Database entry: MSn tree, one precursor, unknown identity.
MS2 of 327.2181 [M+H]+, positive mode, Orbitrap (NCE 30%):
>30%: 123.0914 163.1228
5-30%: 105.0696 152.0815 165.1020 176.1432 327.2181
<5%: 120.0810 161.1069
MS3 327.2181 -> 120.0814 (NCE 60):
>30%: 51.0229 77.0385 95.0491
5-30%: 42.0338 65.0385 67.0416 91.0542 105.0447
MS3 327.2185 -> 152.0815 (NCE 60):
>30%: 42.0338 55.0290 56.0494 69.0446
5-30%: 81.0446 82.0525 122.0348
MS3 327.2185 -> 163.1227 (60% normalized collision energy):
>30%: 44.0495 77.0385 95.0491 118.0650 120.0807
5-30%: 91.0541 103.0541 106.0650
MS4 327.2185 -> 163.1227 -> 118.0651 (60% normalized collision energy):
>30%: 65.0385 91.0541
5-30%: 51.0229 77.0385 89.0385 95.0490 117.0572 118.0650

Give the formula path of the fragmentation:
C19H27N4O+ -(C11H17N3O)-> C8H10N+
C19H27N4O+ -(C9H12N2O)-> C10H15N2+ -(C2H7N)-> C8H8N+
Q: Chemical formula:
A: C19H26N4O
Q: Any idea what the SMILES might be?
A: Cc1n[nH]c(C)c1C(C)CC(=O)N1CCN(c2ccccc2)CC1
